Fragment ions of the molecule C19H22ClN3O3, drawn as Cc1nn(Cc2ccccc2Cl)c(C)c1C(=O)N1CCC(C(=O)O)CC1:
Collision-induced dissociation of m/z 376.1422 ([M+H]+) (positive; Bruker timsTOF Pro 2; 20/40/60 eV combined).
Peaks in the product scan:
30-100%: 376.1430 [C19H23ClN3O3+] 125.0162 [C7H6Cl+]
5-30%: 247.0641 [C13H12ClN2O+] 221.0848 [C12H14ClN2+] 156.0663 [C7H10NO3+] 89.0396 [C7H5+]
0-5%: 128.0718 [C6H10NO2+] 99.0005
